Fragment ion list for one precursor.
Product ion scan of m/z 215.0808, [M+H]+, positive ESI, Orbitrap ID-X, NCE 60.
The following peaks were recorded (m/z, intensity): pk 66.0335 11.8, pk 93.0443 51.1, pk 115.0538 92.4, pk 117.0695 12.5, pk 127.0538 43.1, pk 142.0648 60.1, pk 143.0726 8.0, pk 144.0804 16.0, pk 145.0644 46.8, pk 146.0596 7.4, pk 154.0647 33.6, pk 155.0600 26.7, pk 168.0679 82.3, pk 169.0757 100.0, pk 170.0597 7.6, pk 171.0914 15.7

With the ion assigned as [M+H]+, the free molecule has mass 215.0808 - 1.0073 = 214.0735.
Candidates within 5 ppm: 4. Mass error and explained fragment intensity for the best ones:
C9H14ClF3 -0.4 ppm, 0%
C7H11ClN6 +0.7 ppm, 10%
C12H10N2O2 -3.3 ppm, 100%
Result: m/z 169.0757 explained (C11H9N2+, C12H10N2O2); not explained (C7H11ClN6).
Most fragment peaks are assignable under C12H10N2O2, so it is kept (-3.3 ppm, RDBE 9).
Main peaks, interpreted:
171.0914 C11H11N2+, loss of carbon dioxide (CO2)
170.0597 C11H8NO+, loss of CH3NO
169.0757 C11H9N2+, loss of formic acid (or H2O + CO) (CH2O2)
168.0679 C11H8N2+, loss of CH3O2
154.0647 C11H8N+, loss of CH3NO2
93.0443 C5H5N2+, loss of C7H6O2
Bond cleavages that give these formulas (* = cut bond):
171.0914 *c1ccnc(-c2ccccc2)c1N
169.0757 *c1ccnc(-c2ccccc2)c1N
168.0679 *c1ccnc(-c2ccccc2)c1N
154.0647 *c1ccnc(-c2ccccc2)c1*
Conclusion: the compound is Nc1c(C(=O)O)ccnc1-c1ccccc1, formula C12H10N2O2.
